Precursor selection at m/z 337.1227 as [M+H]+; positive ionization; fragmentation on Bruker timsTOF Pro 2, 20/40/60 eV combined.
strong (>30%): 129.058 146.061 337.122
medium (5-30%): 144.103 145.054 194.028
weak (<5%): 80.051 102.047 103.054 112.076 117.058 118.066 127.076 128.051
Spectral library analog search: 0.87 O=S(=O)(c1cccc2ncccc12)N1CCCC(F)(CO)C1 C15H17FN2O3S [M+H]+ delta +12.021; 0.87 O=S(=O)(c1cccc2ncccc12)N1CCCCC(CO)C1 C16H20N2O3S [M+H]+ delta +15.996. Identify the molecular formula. C16H20N2O4S. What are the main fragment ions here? 194.028 C9H8NO2S+, 144.103 C7H14NO2+, 129.058 C9H7N+. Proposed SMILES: COCC1CC(OC)CN1S(=O)(=O)c1cccc2cnccc12.
